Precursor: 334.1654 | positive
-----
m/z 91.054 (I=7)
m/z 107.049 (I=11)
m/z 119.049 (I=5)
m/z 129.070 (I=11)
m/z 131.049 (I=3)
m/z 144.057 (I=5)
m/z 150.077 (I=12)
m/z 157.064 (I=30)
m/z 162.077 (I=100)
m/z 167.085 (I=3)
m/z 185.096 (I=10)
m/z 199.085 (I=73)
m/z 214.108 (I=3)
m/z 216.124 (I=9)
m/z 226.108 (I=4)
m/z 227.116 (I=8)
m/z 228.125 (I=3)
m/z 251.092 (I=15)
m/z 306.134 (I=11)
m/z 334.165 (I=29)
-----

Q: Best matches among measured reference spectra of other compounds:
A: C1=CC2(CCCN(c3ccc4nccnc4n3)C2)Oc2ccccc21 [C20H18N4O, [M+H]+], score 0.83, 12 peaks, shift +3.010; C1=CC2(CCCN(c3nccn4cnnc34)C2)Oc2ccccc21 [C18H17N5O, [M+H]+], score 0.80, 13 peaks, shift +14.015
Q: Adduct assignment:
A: [M+H]+
Q: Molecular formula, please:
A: C19H19N5O
Q: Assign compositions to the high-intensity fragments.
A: 306.134 C17H16N5O+, 251.092 C14H11N4O+, 199.085 C10H9N5+, 162.077 C7H8N5+, 157.064 C11H9O+, 150.077 C6H8N5+, 129.070 C10H9+, 107.049 C7H7O+
Q: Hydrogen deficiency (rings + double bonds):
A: 13
Q: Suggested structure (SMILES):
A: Cn1ncc2c(N3CCCC4(C=Cc5ccccc5O4)C3)ncnc21
Q: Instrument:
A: Orbitrap ID-X
Q: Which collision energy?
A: NCE 45%
